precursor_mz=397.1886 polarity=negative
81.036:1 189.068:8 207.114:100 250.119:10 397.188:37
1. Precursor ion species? [M-H]-
2. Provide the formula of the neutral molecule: C21H26N4O4
3. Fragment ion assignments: 250.119 C12H16N3O3-, 207.114 C11H15N2O2-, 189.068 C10H9N2O2-
4. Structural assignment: CC(=O)Nc1ccc(CNC(=O)N2CCC(NC(=O)c3ccoc3C)CC2)cc1
5. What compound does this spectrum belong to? N-[(4-acetamidophenyl)methyl]-4-(2-methylfuran-3-amido)piperidine-1-carboxamide
6. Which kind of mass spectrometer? Bruker timsTOF Pro 2
7. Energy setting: 20 eV
8. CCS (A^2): 192.1
